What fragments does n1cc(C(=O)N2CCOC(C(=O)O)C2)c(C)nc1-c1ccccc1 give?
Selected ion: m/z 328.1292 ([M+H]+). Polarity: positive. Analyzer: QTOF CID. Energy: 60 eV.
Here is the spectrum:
**+++ (above 30% of base peak)** 169.0762 [C11H9N2+], 142.0658, 115.0547, 104.0499, 95.0608 [C5H7N2+], 94.0292 [C5H4NO+]
**++ (5-30%)** 197.0707 [C12H9N2O+], 168.0689 [C11H8N2+], 166.0235, 164.0276, 140.0501 [C10H6N+], 117.0581, 77.0390 [C6H5+], 66.0348 [C4H4N+]
**+ (below 5%)** 171.0926 [C11H11N2+], 155.0311, 96.0449 [C5H6NO+], 86.0602 [C4H8NO+], 68.0507 [C4H6N+]
